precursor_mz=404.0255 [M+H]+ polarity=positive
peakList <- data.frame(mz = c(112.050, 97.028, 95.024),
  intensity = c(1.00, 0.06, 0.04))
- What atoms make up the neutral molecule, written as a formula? C9H15N3O11P2
- What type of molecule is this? Pyrimidine ribonucleotides
- Biosynthetic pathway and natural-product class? Carbohydrates > Nucleosides > Pyrimidine nucleos(t)ides
- Structure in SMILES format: Nc1ccn(C2OC(COP(=O)(O)OP(=O)(O)O)C(O)C2O)c(=O)n1
- What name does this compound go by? Cytidine 5'-diphosphate
- Which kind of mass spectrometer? Orbitrap ID-X
- Collision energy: NCE 60
